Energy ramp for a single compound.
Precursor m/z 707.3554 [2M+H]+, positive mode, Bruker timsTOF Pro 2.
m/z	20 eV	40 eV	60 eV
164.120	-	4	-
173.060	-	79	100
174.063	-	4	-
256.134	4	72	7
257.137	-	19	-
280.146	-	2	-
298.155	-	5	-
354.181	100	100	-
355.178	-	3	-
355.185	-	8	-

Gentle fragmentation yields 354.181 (C20H24N3O3+) as the main ion, while stronger fragmentation makes 173.060 (C11H9O2+) the main ion.
Question: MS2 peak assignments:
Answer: 354.181 C20H24N3O3+; 256.134 C16H18NO2+; 173.060 C11H9O2+
Question: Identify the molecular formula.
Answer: C20H23N3O3
Question: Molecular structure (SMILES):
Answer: CCc1ccc2occ(C(=O)N3CCCCC3c3noc(CC)n3)c2c1
